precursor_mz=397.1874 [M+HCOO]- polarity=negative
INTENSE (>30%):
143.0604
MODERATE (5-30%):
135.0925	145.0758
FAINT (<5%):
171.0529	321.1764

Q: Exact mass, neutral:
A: 352.1899
Q: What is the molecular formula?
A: C20H24N4O2
Q: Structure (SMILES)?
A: CCn1cc(C2OCCC2CNc2nc3ccccc3cc2CO)cn1
Q: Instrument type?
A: Bruker timsTOF Pro 2
Q: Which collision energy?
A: 60 eV
Q: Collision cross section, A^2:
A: 195.6
